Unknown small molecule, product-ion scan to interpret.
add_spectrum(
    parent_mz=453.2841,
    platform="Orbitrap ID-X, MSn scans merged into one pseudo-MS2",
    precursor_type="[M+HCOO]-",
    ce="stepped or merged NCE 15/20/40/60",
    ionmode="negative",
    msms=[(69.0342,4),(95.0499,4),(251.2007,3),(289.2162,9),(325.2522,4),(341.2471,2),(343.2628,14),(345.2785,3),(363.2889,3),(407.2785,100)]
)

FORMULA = C24H40O5
NP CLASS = Terpenoids; Steroids
SMILES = CC(CCC(=O)O)C1CCC2C3C(O)CC4CC(O)CCC4(C)C3CC(O)C12C
NAME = cholic acid
REPORTED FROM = Homo sapiens, Caenorhabditis elegans
